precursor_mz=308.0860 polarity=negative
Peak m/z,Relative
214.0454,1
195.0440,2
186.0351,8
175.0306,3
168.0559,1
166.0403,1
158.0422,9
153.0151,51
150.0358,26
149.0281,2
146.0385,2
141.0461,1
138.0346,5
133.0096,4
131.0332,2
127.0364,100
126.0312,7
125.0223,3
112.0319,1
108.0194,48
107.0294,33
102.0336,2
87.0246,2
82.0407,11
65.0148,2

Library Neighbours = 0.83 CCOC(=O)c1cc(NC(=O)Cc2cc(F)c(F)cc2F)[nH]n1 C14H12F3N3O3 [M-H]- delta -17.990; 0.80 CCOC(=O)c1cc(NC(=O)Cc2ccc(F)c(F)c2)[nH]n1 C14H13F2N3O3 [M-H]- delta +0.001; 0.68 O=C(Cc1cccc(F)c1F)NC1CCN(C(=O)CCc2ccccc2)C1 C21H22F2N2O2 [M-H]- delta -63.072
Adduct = [M-H]-
Candidate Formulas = C7H19ClF2N5O2P (-0.1 ppm), C14H13F2N3O3 (+2.5 ppm), C8H14F2N7O2P (+5.9 ppm), C10H19ClF3NO4 (-7.1 ppm), C12H13ClFN7 (+9.0 ppm); 48 CHNOPSFCl formulas within 10 ppm
Formula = C14H13F2N3O3
Groups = ester, amide, benzene ring, pyrazole, aryl fluoride
Smiles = CCOC(=O)c1cc(NC(=O)Cc2cccc(F)c2F)[nH]n1
Instrument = Bruker timsTOF Pro 2
Collision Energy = 60 eV
Ccs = 183.8
